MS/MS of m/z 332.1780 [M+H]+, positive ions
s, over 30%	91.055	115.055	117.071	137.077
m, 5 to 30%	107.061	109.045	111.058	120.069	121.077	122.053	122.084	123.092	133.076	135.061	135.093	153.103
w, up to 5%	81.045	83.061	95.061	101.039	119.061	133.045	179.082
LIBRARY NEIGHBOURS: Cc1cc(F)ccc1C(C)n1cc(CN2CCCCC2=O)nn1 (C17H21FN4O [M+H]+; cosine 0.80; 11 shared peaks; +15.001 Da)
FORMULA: C18H22FN3O2
FRAGMENTS: 137.077 C9H10F+; 115.055 C9H7+; 107.061 C6H7N2+
DIAGNOSTIC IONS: 109.045 = fluorobenzyl
GROUPS: amide; benzene ring; imidazole; aryl fluoride
SMILES: Cc1cc(F)ccc1C(C)NC(=O)C1CCOC1c1nccn1C
INSTRUMENT: Bruker timsTOF Pro 2
COLLISION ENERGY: 60 eV
CCS: 180.3
